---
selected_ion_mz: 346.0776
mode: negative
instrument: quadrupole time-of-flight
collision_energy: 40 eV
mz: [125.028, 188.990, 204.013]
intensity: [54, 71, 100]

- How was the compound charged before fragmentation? [M-H]-
- What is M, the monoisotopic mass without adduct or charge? 347.0839
- Which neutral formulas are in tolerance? C11H19F2NO7S (-0.4 ppm), C14H18FNO6S (+2.9 ppm), C13H13F4N5S (+6.0 ppm), C17H17NO5S (+6.1 ppm); 84 CHNOPSFCl formulas within 10 ppm
- Which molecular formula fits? C14H18FNO6S
- Annotated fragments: 204.013 C7H7FNO3S-, 188.990 C6H4FNO3S-
- Which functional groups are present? carboxylic acid; methoxy; sulfonamide; benzene ring; aryl fluoride
- Name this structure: 4-[(3-fluoro-4-methoxybenzenesulfonamido)methyl]oxane-4-carboxylic acid
- Proposed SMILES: COc1ccc(S(=O)(=O)NCC2(C(=O)O)CCOCC2)cc1F
